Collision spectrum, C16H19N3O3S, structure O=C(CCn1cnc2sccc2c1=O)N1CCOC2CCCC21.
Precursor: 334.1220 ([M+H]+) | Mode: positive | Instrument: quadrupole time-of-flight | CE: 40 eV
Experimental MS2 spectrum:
strong (>30%): 182.118 153.013
medium (5-30%): 207.024 154.011 128.108 99.043 98.060
weak (<5%): 154.007 126.093 116.073 110.005
